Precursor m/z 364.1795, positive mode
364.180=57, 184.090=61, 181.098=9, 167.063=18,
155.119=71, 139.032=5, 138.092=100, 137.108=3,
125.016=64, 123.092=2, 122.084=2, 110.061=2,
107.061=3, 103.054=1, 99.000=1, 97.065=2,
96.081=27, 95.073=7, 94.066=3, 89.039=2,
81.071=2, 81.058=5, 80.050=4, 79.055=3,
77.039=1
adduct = [M+H]+
formula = C19H26ClN3O2
fragments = 184.090 C10H15ClN+; 155.119 C8H15N2O+; 138.092 C8H12NO+; 125.016 C7H6Cl+; 96.081 C6H10N+
groups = urea, benzene ring, aryl chloride
smiles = Cc1noc(C)c1CC(C)NC(=O)NCC(C)(C)c1cccc(Cl)c1
instrument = Bruker timsTOF Pro 2
collision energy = 20/40/60 eV combined
ccs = 179.4
